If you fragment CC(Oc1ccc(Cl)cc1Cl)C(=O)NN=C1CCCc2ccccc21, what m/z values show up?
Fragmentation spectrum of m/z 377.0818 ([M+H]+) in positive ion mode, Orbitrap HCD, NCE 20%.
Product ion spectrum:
100.0757	6
143.0730	4	C10H9N+
144.0809	13	C10H10N+
145.0887	5	C10H11N+
161.1073	2	C10H13N2+
172.1123	2
187.0866	4	C11H11N2O+
187.1231	100	C12H15N2+
215.1181	23	C13H15N2O+
216.1259	24	C13H16N2O+
280.0366	4
377.0823	53	C19H19Cl2N2O2+
